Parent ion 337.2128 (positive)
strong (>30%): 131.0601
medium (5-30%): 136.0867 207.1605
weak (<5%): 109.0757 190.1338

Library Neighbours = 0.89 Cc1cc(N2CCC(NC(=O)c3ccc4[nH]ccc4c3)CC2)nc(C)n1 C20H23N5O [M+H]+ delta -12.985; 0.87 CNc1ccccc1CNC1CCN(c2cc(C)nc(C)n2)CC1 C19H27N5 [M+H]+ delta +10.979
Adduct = [M+H]+
Formula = C19H24N6
Fragments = 207.1605 C11H19N4+; 136.0867 C7H10N3+; 131.0601 C8H7N2+; 109.0757 C6H9N2+
Smiles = CCc1cc(N2CCC(NCc3ccc4nc[nH]c4c3)CC2)ncn1
Instrument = Orbitrap ID-X
Collision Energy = NCE 60%
